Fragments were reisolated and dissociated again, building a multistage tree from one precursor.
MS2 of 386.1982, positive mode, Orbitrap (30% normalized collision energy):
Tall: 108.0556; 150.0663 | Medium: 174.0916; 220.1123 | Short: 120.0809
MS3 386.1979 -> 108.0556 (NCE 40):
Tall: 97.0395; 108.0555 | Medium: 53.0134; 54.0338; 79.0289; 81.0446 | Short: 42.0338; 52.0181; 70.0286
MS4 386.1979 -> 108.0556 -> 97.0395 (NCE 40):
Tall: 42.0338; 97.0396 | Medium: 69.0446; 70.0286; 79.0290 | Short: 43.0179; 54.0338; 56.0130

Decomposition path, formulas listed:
C23H24N5O+ -(C18H18N2O)-> C5H6N3+
Q: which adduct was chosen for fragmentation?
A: [M+H]+
Q: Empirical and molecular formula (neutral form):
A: C23H23N5O
Q: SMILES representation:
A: O=C(CCNc1ncccn1)NCC(c1ccccc1)c1c[nH]c2ccccc12
